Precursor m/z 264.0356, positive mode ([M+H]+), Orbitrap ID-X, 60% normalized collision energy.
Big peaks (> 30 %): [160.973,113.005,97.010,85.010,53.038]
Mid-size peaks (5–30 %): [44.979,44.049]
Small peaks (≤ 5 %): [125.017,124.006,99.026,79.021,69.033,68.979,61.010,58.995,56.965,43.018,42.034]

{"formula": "C9H13NO4S2", "smiles": "Cc1ccc(S(=O)(=O)N(C)CCC(=O)O)s1"}
